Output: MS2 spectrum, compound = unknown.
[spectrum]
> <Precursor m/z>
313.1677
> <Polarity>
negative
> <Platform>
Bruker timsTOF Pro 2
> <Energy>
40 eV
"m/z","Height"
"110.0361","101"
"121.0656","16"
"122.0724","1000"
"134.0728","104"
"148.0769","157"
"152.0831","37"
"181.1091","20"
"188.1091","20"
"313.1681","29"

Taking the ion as [M-H]-, the neutral mass is 313.1677 + 1.0073 = 314.1750 Da.
formula_candidates=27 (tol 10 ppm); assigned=C17H22N4O2; error=+2.2 ppm; rdbe=9
Peak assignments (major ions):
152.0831 C7H10N3O-, loss of C10H11NO
148.0769 C9H10NO-, loss of C8H11N3O
134.0728 C7H8N3-, loss of C10H13NO2
122.0724 C6H8N3-, loss of C11H13NO2
110.0361 C4H4N3O-, loss of C13H17NO
Bond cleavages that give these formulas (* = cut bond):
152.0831 *C1CCOC1c1nnc(C)[nH]1
148.0769 *NC(=O)c1ccc(C)cc1C
110.0361 *OC(*)c1nnc(C)[nH]1
Here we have 2,4-dimethyl-N-{[(2S,3S)-2-(5-methyl-4H-1,2,4-triazol-3-yl)oxolan-3-yl]methyl}benzamide, C17H22N4O2, whose SMILES is Cc1ccc(C(=O)NCC2CCOC2c2nnc(C)[nH]2)c(C)c1.
